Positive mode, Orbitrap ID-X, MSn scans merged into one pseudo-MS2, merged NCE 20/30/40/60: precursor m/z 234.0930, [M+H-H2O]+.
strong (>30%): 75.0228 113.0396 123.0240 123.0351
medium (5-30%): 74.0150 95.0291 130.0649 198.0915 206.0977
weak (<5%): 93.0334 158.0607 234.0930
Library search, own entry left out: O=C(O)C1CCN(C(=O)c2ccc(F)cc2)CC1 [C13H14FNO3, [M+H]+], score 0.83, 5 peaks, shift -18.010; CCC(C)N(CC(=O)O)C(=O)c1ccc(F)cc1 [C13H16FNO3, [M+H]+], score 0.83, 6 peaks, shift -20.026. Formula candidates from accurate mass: C13H14FNO3 (+2.1 ppm), C10H15F2NO4 (-2.5 ppm), C10H19Cl2N3 (+2.7 ppm), C8H18ClN5S (-3.4 ppm); 7 CHNOPSFCl formulas within 5 ppm. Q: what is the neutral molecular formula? C13H14FNO3. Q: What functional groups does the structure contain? carboxylic acid; amide; benzene ring; piperidine; aryl fluoride. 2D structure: O=C(O)C1CCCN(C(=O)c2ccc(F)cc2)C1.
